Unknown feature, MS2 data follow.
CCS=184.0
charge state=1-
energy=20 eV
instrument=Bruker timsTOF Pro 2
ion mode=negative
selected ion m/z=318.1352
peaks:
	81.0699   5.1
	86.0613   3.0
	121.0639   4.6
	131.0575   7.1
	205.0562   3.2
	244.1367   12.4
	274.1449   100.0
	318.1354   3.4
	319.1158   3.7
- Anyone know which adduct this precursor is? [M-H]-
- Molecular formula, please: C17H21NO5
- Functional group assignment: carboxylic acid, amide, methoxy, benzene ring
- Deduced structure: c1(C(=O)O)ccc(CNC(=O)C2CC23CCOCC3)cc1OC
- Record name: 2-methoxy-4-[({6-oxaspiro[2.5]octan-1-yl}formamido)methyl]benzoic acid
